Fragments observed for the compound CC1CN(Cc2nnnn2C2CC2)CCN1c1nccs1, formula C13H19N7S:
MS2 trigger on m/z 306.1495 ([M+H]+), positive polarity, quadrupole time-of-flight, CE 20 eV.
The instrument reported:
30-100%: 196.091
5-30%: 96.081 / 198.088 / 306.150
0-5%: 127.033 / 141.049
CCS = 166.8
